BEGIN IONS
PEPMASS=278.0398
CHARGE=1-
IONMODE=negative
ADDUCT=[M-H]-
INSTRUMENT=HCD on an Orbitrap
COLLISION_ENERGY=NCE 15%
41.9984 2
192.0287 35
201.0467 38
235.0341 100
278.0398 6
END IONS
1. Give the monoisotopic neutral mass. 279.0478
2. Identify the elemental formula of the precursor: C12H9FN3O2S-
3. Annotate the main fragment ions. 235.0341 C11H8FN2OS-, 192.0287 C10H7FNS-
4. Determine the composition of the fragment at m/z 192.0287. C10H7FNS-
5. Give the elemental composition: C12H10FN3O2S
6. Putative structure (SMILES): NC(=O)Nc1sc(-c2ccc(F)cc2)cc1C(N)=O
7. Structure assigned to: TPCA-1
